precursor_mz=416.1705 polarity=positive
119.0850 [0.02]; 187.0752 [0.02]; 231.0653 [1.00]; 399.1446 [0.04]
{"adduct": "[M+NH4]+", "candidate_formulas": "C22H22O7 (+0.3 ppm), C11H18F4N10S (-1.5 ppm), C15H19F5N4O3 (-2.7 ppm); 78 CHNOPSFCl formulas within 5 ppm", "formula": "C22H22O7", "class": "Lignans, neolignans and related compounds / Lignan lactones", "np_class": "Shikimates and Phenylpropanoids; Lignans", "smiles": "c1c2c(cc3c1C(c1cc(OC)c(OC)c(OC)c1)C1C(=O)OCC1C3)OCO2", "name": "Deoxypodophyllotoxin", "reported_from": "Anthriscus sylvestris, Podophyllum peltatum, Sinopodophyllum hexandrum, Hernandia ovigera and 24 more", "instrument": "Orbitrap ID-X", "collision_energy": "NCE 15%"}
